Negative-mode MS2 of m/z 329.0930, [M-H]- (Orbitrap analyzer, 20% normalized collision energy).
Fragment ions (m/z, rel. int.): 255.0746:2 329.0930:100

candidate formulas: C18H16F2N2S (+0.2 ppm), C20H14N2O3 (-0.5 ppm), C12H18N4O5S (+1.5 ppm), C14H15N6O2P (+2.6 ppm), C14H25Cl2FOS (+4.7 ppm); 40 CHNOPSFCl formulas within 5 ppm
formula: C20H14N2O3
precursor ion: C20H13N2O3-
